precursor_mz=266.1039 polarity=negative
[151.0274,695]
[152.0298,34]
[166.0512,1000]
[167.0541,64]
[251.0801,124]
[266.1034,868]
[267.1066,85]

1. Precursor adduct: [M-H]-
2. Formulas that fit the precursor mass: C9H13F4N5 (+1.8 ppm), C13H17NO5 (+1.9 ppm), C11H22FNOS2 (-5.6 ppm), C7H18N5O4P (+5.7 ppm); 14 CHNOPSFCl formulas within 10 ppm
3. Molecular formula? C13H17NO5
4. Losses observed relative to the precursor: CH3 (a methyl radical) to 251.0801
5. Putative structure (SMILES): COc1ccc(O)c(C(=O)NCC(C)(C)C(=O)O)c1
6. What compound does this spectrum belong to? 3-[(2-hydroxy-5-methoxyphenyl)formamido]-2,2-dimethylpropanoic acid
7. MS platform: Bruker timsTOF Pro 2
8. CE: 20 eV
9. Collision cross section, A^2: 161.1
